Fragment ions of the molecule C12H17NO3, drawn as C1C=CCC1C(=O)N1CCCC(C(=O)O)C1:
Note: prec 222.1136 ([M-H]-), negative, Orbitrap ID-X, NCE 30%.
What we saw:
above 30% of base peak: 128.071 [C6H10NO2-]	178.123 [C11H16NO-]
5-30%: 110.061 [C6H8NO-]	222.113 [C12H16NO3-]
